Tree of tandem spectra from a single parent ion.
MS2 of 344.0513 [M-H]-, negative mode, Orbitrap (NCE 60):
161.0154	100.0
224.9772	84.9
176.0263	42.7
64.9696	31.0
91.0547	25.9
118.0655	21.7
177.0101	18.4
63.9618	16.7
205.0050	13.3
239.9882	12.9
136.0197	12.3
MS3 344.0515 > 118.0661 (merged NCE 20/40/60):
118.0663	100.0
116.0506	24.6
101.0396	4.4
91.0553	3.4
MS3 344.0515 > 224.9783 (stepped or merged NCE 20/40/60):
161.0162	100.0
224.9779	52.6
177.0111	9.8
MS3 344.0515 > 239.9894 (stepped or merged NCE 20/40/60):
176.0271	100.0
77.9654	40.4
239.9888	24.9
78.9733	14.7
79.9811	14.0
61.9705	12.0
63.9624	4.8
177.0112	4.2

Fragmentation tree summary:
C18H15ClNO2S- -(C10H7ClO2S)-> C8H8N-
C18H15ClNO2S- -(C8H9N)-> C10H6ClO2S-
C18H15ClNO2S- -(C8H8)-> C10H7ClNO2S-
Provide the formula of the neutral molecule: C18H16ClNO2S
Structure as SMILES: O=S(=O)(NCCc1ccccc1)c1ccc(Cl)c2ccccc12
